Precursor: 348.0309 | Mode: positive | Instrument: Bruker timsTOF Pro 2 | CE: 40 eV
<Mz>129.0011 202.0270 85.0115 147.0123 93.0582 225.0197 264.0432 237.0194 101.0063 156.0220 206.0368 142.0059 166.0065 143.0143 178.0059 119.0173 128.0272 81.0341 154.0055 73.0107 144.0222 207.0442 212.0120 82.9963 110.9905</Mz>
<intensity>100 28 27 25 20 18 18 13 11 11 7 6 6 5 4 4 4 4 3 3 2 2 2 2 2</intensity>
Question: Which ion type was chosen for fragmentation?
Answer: [M+H]+
Question: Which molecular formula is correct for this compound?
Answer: C13H14ClNO6S
Question: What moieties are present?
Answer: carboxylic acid; amide; sulfone; benzene ring; aryl chloride
Question: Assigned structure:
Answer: O=C(O)COc1ccc(NC(=O)C2CCS(=O)(=O)C2)cc1Cl
Question: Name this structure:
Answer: 2-[2-chloro-4-(1,1-dioxo-1lambda6-thiolane-3-amido)phenoxy]acetic acid
